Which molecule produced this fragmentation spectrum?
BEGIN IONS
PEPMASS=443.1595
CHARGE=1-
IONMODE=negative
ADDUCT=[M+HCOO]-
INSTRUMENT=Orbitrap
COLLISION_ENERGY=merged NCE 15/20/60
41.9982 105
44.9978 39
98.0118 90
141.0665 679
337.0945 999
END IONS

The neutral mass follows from [M+HCOO]- as 443.1595 - 44.9982 = 398.1613 Da.
Formula: C19H27ClN2O5, +1.1 ppm, RDBE 7 (one of 60 candidates at 5 ppm).
Fragment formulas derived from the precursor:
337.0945 C16H18ClN2O4-, loss of C4H10O3
141.0665 C6H9N2O2-, loss of C14H19ClO5
44.9978 CHO2-, loss of C19H27ClN2O5
41.9982 CNO-, loss of C19H28ClNO6; cyanate
Fragment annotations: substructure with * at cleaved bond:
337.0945 *C(=O)NC(C(=O)NC(CC(=O)OC)c1ccc(Cl)cc1)C(C)C
141.0665 *NC(=O)C(NC(*)=O)C(C)C
Name: (S,S)-Valifenalate; Formula: C19H27ClN2O5; SMILES: c1cc(C(CC(=O)OC)NC(=O)C(NC(=O)OC(C)C)C(C)C)ccc1Cl
